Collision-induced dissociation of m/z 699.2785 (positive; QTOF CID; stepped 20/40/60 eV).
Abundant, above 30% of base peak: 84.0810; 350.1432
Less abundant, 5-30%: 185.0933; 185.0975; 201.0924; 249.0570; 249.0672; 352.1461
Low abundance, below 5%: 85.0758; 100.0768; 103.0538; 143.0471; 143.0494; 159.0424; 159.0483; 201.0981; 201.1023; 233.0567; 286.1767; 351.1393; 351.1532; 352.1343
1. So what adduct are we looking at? [2M+H]+
2. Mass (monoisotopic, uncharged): 349.1348
3. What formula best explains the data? C18H23NO4S
4. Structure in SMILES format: CCCOc1ccc2cc(S(=O)(=O)NCC3CCCO3)ccc2c1
5. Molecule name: N-[(oxolan-2-yl)methyl]-6-propoxynaphthalene-2-sulfonamide
